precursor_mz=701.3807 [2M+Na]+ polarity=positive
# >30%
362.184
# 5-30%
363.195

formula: C20H25N3O2
instrument: Bruker timsTOF Pro 2
collision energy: 60 eV
ccs: 273.6
